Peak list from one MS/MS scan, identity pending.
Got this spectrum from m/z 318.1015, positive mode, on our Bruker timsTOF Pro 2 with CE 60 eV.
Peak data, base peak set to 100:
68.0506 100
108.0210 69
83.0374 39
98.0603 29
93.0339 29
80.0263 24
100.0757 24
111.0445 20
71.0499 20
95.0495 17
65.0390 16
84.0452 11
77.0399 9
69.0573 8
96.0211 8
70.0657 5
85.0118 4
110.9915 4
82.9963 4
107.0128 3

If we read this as [M+H]+, the neutral should be 318.1015 - 1.0073 = 317.0942 Da.
Accurate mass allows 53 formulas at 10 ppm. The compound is C13H19NO6S (+2.9 ppm, 5 rings plus double bonds).
Assign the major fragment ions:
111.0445 C6H7O2+, loss of C7H13NO4S
108.0210 C6H4O2+, loss of C7H16NO4S
100.0757 C5H10NO+, loss of C8H10O5S
98.0603 C5H8NO+, loss of C8H12O5S
93.0339 C6H5O+, loss of C7H15NO5S
83.0374 C4H5NO+, loss of C9H15O5S
80.0263 C5H4O+, loss of C8H16NO5S
71.0499 C4H7O+, loss of C9H13NO5S
68.0506 C4H6N+, loss of C9H14O6S
Q: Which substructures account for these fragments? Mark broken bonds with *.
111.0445 *Oc1cccc(O)c1*
108.0210 *Oc1cccc(O)c1*
93.0339 *c1cccc(O)c1*
Confirmed: COc1cccc(O)c1S(=O)(=O)N1CC(OC)C(OC)C1 (C13H19NO6S).
